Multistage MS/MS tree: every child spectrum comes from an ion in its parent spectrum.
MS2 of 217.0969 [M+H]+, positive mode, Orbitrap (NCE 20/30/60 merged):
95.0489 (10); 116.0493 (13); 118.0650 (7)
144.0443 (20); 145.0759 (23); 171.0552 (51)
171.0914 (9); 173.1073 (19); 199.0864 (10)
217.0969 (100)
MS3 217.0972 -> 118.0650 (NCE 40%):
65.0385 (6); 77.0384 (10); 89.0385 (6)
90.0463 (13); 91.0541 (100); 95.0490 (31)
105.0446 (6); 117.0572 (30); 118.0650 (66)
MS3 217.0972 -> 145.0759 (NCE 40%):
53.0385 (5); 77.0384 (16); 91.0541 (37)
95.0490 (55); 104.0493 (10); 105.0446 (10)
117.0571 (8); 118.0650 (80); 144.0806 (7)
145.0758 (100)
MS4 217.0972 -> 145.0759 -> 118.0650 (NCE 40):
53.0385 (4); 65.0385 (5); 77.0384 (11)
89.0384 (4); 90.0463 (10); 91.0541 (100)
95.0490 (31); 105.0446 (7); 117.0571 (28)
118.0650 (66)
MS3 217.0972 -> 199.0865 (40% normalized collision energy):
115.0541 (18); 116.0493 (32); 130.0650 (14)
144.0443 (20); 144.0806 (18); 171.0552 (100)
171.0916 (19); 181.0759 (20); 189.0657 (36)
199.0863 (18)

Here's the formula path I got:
C12H13N2O2+ -(C3H4O2)-> C9H9N2+ -(CHN)-> C8H8N+
C12H13N2O2+ -(H2O)-> C12H11N2O+
{"formula": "C12H12N2O2", "smiles": "CCn1ncc(C(=O)O)c1-c1ccccc1"}
